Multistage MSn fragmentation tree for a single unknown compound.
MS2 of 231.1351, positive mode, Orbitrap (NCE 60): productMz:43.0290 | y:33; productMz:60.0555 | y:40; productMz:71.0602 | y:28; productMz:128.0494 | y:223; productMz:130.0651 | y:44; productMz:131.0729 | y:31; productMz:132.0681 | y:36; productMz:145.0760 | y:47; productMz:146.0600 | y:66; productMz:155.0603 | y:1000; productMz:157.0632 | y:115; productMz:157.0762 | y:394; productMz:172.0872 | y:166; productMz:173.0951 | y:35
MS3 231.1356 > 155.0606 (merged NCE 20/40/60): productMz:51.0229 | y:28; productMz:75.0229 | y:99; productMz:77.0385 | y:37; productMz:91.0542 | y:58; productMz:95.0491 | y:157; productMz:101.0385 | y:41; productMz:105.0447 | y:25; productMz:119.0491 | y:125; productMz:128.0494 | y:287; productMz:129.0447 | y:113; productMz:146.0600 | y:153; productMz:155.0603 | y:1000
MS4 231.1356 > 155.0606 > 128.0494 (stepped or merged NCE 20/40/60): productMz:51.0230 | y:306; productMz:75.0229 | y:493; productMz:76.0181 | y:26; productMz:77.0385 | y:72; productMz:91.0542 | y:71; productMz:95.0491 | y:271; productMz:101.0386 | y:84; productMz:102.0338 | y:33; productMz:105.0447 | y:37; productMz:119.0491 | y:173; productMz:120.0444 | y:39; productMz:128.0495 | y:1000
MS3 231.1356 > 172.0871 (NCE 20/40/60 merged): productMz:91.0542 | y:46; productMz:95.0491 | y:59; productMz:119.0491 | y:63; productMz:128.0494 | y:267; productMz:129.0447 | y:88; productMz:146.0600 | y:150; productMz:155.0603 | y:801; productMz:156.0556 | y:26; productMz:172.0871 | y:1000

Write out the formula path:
C11H15N6+ -(CH8N4)-> C10H7N2+ -(CHN)-> C9H6N+
C11H15N6+ -(CH5N3)-> C10H10N3+
Question: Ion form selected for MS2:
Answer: [M+H]+
Question: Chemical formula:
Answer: C11H14N6
Question: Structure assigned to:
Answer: Sardomozide
Question: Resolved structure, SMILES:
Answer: C1Cc2c(C(=N)N)cccc2C1=NN=C(N)N
